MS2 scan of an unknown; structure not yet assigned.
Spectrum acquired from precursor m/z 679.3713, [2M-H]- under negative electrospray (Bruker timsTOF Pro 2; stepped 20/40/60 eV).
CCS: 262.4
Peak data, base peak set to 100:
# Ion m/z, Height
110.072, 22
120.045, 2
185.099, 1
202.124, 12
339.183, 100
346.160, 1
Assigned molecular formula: C19H24N4O2. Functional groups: urea, benzene ring, pyrazole. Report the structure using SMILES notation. n1c(C)cc(NC(=O)NC2CC3(CCCC3)Oc3ccccc32)n1C.
